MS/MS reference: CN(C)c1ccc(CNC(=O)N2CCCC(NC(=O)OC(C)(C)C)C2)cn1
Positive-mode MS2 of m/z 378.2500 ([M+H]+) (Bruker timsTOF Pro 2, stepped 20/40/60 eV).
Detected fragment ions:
| M/Z | relative abundance |
| :-: | :-: |
| 93.057 | 0.05 |
| 94.065 | 0.07 |
| 106.066 | 0.02 |
| 107.072 | 0.02 |
| 108.075 | 0.03 |
| 121.076 | 0.03 |
| 123.092 | 0.29 |
| 127.087 | 0.04 |
| 135.092 | 1.00 |
| 171.077 | 0.04 |
| 178.098 | 0.15 |
| 278.197 | 0.03 |
| 322.188 | 0.27 |
| 378.250 | 0.09 |
CCS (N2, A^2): 188.3
